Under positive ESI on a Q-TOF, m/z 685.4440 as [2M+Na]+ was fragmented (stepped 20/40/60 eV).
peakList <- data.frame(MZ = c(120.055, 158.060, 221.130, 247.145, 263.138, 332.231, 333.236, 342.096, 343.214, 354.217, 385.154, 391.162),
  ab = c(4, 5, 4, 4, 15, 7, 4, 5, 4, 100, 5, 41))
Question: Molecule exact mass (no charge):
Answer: 331.2260
Question: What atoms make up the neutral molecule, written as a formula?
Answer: C19H29N3O2
Question: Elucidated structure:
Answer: n1(C)cc(C)c(C(=O)N2CCCC2C)c1CC(=O)N1CCCC1C
